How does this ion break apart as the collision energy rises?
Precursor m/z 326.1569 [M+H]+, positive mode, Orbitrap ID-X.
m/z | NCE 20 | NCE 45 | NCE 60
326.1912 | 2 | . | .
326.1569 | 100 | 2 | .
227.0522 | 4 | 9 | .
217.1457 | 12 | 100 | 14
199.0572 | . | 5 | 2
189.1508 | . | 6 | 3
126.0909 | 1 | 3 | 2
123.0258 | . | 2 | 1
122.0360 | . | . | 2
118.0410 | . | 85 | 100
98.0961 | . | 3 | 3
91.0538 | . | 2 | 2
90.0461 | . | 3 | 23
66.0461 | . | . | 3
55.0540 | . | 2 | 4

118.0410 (C8H6O+) becomes the base peak at high energy, while 326.1569 (C20H24NOS+) holds that role at low energy.
Question: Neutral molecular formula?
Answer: C20H23NOS
Question: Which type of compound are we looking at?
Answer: Benzene and substituted derivatives / Benzoic acids and derivatives
Question: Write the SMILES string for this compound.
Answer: O=C(c1ccc(CSc2ccccc2)cc1)N1CCCCCC1
